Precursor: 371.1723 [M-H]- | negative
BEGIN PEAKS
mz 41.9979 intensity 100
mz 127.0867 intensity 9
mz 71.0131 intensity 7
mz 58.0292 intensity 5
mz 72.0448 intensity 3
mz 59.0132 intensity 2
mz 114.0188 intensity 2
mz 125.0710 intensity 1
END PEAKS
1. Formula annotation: C19H24N4O4
2. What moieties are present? carboxylic acid, amide, urea, benzene ring, indole, piperazine
3. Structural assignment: O=C(O)CCNC(=O)N1CCN(C(=O)CCc2c[nH]c3ccccc23)CC1
4. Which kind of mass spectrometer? Orbitrap ID-X
5. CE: NCE 60%
